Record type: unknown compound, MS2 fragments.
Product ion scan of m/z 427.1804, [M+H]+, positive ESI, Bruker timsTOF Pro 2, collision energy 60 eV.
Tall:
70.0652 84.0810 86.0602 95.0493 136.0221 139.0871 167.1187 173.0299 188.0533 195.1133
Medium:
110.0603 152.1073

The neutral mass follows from [M+H]+ as 427.1804 - 1.0073 = 426.1731 Da.
Elemental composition C22H26N4O3S (+1.3 ppm, RDBE 12), picked from 164 formulas within 10 ppm.
Identify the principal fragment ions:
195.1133 C10H15N2O2+, loss of C12H12N2OS
188.0533 C11H10NS+, loss of C11H17N3O3
173.0299 C10H7NS+, loss of C12H20N3O3
167.1187 C9H15N2O+, loss of C13H12N2O2S
139.0871 C7H11N2O+, loss of C15H16N2O2S
136.0221 C7H6NS+, loss of C15H21N3O3
95.0493 C6H7O+, loss of C16H20N4O2S
86.0602 C4H8NO+, loss of C18H19N3O2S
70.0652 C4H8N+, loss of C18H19N3O3S; pyrrolinium (proline/pyrrolidine immonium)
Fragment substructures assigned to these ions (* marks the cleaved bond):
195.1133 *CCCN1C(=O)NC2(CCCC2)C1=O
188.0533 *CCCC(*)c1nc2ccccc2s1
173.0299 *CCC(*)c1nc2ccccc2s1
136.0221 *c1nc2ccccc2s1
Hence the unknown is O=C1NC2(CCCC2)C(=O)N1CCCC(=O)N1CCCC1c1nc2ccccc2s1, corresponding to C22H26N4O3S.
